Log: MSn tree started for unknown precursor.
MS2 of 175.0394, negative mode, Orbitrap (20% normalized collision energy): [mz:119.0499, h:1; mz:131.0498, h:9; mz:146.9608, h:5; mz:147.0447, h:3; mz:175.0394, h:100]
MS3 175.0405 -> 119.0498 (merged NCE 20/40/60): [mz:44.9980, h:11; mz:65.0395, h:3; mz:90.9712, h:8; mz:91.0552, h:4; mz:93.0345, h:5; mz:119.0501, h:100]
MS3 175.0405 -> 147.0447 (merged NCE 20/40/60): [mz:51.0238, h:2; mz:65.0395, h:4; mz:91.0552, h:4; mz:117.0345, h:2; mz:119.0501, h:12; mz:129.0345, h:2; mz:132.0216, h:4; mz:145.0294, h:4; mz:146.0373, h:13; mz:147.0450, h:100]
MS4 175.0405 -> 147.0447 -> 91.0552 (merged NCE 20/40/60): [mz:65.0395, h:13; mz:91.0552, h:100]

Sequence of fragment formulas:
C10H7O3- -(C2O2)-> C8H7O-
C10H7O3- -(CO)-> C9H7O2- -(C2O2)-> C7H7-
{"adduct": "[M-H]-", "formula": "C10H8O3", "smiles": "Cc1cc(=O)oc2ccc(O)cc12", "name": "6-Hydroxy-4-methylcoumarin"}
